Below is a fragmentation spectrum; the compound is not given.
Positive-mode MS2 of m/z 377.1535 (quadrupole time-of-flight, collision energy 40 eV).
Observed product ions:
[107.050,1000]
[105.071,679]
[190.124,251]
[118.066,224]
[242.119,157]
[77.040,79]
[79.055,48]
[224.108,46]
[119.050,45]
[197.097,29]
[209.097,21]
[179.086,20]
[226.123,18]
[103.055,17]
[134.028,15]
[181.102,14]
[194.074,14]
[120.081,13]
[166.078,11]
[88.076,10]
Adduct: [M+H]+
Neutral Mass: 376.1457
Precursor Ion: C19H25N2O4S+
Formula: C19H24N2O4S
Rdbe: 9
Groups: phenol, secondary amine, sulfonamide, benzene ring, morpholine
Smiles: O=S(=O)(Cc1ccccc1CNCc1cccc(O)c1)N1CCOCC1
